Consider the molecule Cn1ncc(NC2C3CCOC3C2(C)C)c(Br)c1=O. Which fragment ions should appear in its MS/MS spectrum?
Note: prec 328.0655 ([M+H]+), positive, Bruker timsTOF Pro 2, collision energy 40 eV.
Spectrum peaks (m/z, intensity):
INTERMEDIATE (5-30%):
95.0856 [C7H11+]
DOMINANT (>30%):
97.0649 [C6H9O+],125.0969 [C8H13O+],203.9767 [C5H7BrN3O+],256.0092 [C9H11BrN3O+],258.0244 [C9H13BrN3O+]
